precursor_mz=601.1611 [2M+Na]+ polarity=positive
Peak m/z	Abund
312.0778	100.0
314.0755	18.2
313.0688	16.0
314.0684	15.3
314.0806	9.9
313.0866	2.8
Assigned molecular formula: C16H16ClNO2. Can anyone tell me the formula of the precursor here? C32H32Cl2N2NaO4+. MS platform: Bruker timsTOF Pro 2. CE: 40 eV. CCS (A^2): 238.0.
